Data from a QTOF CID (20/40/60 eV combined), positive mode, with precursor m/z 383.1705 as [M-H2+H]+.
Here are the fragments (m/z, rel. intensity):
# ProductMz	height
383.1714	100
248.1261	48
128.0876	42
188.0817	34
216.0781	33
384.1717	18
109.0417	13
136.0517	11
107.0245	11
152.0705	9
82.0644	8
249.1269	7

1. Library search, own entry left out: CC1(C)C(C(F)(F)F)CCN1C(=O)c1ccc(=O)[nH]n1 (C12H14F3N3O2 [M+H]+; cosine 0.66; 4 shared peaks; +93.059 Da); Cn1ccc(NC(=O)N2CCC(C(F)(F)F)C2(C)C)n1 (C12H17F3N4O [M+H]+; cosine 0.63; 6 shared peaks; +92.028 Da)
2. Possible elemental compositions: C13H29N4O7P (+3.9 ppm), C18H23F3N4O2 (+4.1 ppm), C18H31F3OS2 (+5.3 ppm), C10H25FN10O3S (-7.1 ppm), C11H20F4N10O (+8.1 ppm); 80 CHNOPSFCl formulas within 10 ppm
3. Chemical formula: C18H23F3N4O2
4. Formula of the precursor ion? C18H22F3N4O2+
5. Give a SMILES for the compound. Cc1nc(C#N)c(N2CCC(C(=O)N3CCC(C(F)(F)F)C3(C)C)CC2)o1
